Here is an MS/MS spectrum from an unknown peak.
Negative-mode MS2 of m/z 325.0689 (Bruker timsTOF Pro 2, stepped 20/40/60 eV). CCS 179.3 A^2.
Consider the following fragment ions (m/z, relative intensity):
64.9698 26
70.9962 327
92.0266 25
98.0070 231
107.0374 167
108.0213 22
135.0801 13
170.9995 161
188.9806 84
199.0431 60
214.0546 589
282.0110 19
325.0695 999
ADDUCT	[M-H]-
NEUTRAL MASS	326.0759
PRECURSOR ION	C14H17N2O3S2-
FRAGMENTS	214.0546 C9H12NO3S-, 199.0431 C9H11O3S-, 188.9806 C5H5N2O2S2-, 170.9995 C6H5NO3S-, 98.0070 C4H4NS-
FORMULA	C14H18N2O3S2
RDBE	7
GROUPS	sulfonamide; benzene ring; thiazole
SMILES	Cc1ncsc1CNS(=O)(=O)c1ccc(OC(C)C)cc1
